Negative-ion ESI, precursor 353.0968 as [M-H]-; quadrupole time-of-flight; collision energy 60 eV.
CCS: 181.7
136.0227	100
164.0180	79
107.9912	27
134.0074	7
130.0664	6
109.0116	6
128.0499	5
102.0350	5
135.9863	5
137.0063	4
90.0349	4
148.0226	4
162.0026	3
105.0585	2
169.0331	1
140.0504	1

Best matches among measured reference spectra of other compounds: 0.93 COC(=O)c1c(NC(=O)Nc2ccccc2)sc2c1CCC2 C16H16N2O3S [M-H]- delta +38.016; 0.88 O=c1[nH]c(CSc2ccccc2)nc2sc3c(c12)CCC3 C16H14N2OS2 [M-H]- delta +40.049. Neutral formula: C19H18N2O3S. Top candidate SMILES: COC(=O)c1c(NC(=O)Cc2c[nH]c3ccccc23)sc2c1CCC2. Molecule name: methyl 2-[2-(1H-indol-3-yl)acetamido]-4H,5H,6H-cyclopenta[b]thiophene-3-carboxylate.
